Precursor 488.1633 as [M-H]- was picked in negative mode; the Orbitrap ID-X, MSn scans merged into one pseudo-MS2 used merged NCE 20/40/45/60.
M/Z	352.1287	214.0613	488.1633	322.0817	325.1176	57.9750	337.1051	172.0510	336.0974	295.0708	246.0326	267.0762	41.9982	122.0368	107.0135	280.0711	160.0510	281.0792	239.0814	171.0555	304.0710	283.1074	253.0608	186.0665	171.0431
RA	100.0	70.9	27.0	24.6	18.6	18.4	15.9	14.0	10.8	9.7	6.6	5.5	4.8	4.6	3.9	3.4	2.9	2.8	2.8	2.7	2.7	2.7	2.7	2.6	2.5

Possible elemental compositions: C20H38ClFNO3PS2 (+0.5 ppm), C14H31F4N5O5S2 (+0.6 ppm), C14H29ClF5N7O2S (-1.3 ppm), C27H27N3O4S (-3.4 ppm); 152 CHNOPSFCl formulas within 5 ppm. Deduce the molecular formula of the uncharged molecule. C27H27N3O4S. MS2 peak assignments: 352.1287 C19H18N3O4-; 322.0817 C17H12N3O4-; 214.0613 C11H8N3O2-. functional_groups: ketone; methoxy; thioether; benzene ring; pyrimidine. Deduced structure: COc1ccc(C2C3=C(CCCC3=O)Nc3[nH]c(SCc4ccc(C)cc4)nc(=O)c32)cc1OC.
